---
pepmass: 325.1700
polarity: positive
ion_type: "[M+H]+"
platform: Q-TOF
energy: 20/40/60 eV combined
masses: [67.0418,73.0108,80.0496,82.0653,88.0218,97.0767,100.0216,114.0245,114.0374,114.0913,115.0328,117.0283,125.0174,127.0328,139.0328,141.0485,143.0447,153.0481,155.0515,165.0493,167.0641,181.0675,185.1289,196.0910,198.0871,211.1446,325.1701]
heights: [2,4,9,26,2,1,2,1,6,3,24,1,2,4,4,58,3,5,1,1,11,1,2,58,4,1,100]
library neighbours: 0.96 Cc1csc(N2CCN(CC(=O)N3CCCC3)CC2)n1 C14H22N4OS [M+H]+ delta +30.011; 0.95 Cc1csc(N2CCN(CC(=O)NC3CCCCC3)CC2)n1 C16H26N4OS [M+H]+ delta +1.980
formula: C15H24N4O2S
precursor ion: C15H25N4O2S+
fragments: 196.0910 C9H14N3S+, 167.0641 C8H11N2S+, 141.0485 C6H9N2S+, 115.0328 C4H7N2S+, 82.0653 C5H8N+
smiles: Cc1csc(N2CCN(CC(=O)N3CCOC(C)C3)CC2)n1
